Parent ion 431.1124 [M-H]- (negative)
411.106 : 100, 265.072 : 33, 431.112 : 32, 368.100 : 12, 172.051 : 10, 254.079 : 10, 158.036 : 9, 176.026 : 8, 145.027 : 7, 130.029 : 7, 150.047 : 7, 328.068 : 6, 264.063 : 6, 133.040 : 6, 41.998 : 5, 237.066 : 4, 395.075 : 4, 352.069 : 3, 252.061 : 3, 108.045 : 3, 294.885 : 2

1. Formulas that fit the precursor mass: C26H21FO3S (+0.3 ppm), C26H19ClF2N2 (-1.9 ppm), C23H22F2O4S (-2.3 ppm), C21H16F4N4O2 (-2.9 ppm), C16H28ClF2N2O3PS (-4.2 ppm); 129 CHNOPSFCl formulas within 5 ppm
2. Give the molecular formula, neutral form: C21H16F4N4O2
3. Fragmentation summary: 411.106 C21H14F3N4O2-; 368.100 C20H13F3N3O-; 158.036 C8H4N3O-; 150.047 C7H5FN3-; 145.027 C7H4F3-
4. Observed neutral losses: FH (hydrogen fluoride) to 411.106
5. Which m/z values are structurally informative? 41.998 = cyanate
6. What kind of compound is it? Trifluoromethylbenzenes
7. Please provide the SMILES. CC1=C(C(=O)Nc2cc3cn[nH]c3cc2F)C(c2ccc(C(F)(F)F)cc2)CC(=O)N1
8. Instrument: Orbitrap ID-X
9. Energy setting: merged NCE 20/30/60
